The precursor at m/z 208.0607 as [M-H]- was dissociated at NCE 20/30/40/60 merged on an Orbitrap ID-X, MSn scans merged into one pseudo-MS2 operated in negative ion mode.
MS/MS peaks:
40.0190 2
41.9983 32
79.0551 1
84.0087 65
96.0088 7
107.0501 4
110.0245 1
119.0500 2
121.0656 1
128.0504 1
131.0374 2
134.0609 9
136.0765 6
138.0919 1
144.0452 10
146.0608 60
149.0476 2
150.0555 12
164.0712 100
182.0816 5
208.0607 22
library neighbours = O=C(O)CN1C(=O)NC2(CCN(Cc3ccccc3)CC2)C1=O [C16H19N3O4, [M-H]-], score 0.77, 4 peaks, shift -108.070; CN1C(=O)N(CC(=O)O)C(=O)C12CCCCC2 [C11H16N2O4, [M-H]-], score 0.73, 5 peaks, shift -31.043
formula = C10H11NO4
smiles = C1C=CCC2C(=O)N(CC(=O)O)C(=O)C12
